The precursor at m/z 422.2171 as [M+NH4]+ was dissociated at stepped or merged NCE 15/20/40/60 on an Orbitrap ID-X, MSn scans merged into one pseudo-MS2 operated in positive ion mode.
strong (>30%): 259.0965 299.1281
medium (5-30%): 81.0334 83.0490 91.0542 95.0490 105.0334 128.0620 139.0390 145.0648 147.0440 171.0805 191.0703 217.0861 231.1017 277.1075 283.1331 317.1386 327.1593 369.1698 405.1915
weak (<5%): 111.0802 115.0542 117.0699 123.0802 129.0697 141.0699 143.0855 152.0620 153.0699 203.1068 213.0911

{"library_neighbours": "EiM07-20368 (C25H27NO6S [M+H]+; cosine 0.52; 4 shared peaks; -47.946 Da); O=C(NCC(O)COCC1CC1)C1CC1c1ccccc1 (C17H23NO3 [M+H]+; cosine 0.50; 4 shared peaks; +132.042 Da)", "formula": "C22H28O7", "precursor_ion": "C22H32NO7+", "class": "Organoheterocyclic compounds / Furofurans", "np_class": "Polyketides > Linear polyketides", "smiles": "COc1cc(=O)oc(C=CC=CC=CC2OC3OC(C)C(C)(O)C3(C)C2O)c1C", "name": "Asteltoxin C", "reported_from": "Pochonia bulbillosa"}
